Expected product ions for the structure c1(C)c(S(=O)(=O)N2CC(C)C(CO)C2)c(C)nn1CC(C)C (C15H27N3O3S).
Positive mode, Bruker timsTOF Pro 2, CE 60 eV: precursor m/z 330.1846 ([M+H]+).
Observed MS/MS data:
above 30% of base peak	159.022 / 116.108 / 111.056 / 109.076 / 98.097 / 96.080 / 96.069 / 95.061
5-30%	114.092 / 97.077 / 84.080 / 81.057
